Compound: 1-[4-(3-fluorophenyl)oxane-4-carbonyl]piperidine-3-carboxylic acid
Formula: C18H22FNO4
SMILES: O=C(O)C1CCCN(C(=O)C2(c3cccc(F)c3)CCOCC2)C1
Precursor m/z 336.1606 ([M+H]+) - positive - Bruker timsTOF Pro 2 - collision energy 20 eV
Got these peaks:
strong (>30%): 179.0871 [C11H12FO+]
medium (5-30%): 130.0868 [C6H12NO2+] 161.0764 [C11H10F+] 336.1607 [C18H23FNO4+]
weak (<5%): 112.0764 [C6H10NO+] 135.0602 [C9H8F+] 149.0772 [C10H10F+] 318.1509 [C18H21FNO3+]
